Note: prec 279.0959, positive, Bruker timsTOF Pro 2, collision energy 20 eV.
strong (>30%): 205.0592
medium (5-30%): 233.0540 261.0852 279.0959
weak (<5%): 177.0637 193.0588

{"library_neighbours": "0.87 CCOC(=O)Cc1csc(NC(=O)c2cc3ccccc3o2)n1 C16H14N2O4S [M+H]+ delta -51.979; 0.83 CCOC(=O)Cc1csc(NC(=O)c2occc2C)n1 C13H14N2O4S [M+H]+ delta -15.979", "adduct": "[M+H]+", "candidate_formulas": "C11H13F3N2O3 (+2.9 ppm), C10H18ClF3O3 (-3.7 ppm), C15H16FO2P (+5.1 ppm); 32 CHNOPSFCl formulas within 10 ppm", "formula": "C11H13F3N2O3", "fragments": "261.0852 C11H12F3N2O2+, 233.0540 C9H8F3N2O2+, 205.0592 C8H8F3N2O+", "name": "2-ethoxy-N-[2-oxo-1-(2,2,2-trifluoroethyl)-1,2-dihydropyridin-3-yl]acetamide", "smiles": "CCOCC(=O)Nc1cccn(CC(F)(F)F)c1=O"}
